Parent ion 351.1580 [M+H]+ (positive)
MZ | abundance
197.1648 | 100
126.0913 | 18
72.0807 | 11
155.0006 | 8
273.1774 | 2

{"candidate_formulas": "C16H23N4O3P (-0.2 ppm), C17H23ClN4O2 (-0.7 ppm), C12H20F2N6O4 (-2.0 ppm); 32 CHNOPSFCl formulas within 5 ppm", "formula": "C17H23ClN4O2", "rdbe": "8", "smiles": "O=C(CC1CCN(C(=O)Nc2cc(Cl)ccn2)CC1)N1CCCC1", "instrument": "Orbitrap ID-X", "collision_energy": "NCE 20"}
